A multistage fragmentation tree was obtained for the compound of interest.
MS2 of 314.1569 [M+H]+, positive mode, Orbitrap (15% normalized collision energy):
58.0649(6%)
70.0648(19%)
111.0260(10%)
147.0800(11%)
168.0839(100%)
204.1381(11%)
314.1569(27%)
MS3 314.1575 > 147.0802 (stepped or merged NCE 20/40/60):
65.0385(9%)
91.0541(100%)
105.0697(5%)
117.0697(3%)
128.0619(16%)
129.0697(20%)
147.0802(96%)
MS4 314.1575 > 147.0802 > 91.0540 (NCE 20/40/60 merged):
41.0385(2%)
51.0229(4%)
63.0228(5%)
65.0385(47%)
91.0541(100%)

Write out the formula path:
C19H24NOS+ -(C9H13NS)-> C10H11O+ -(C3H4O)-> C7H7+
{"formula": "C19H23NOS", "smiles": "c1cccc(CCCC(=O)N(CCc2cccs2)C2CC2)c1"}
